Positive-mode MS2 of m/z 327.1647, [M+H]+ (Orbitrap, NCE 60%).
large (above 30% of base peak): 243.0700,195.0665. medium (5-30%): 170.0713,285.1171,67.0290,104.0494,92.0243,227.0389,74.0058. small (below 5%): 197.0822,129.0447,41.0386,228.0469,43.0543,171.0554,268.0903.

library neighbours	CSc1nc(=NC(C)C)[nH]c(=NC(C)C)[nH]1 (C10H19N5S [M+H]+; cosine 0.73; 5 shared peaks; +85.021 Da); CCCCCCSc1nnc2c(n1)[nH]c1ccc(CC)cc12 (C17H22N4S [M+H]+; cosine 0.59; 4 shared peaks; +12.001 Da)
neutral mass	326.1565
formula	C18H22N4S
precursor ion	C18H23N4S+
fragments	285.1171 C15H17N4S+, 243.0700 C12H11N4S+, 41.0386 C3H5+
smiles	CCCN(CCC)c1nc(SC)nc(-c2ccccc2)c1C#N
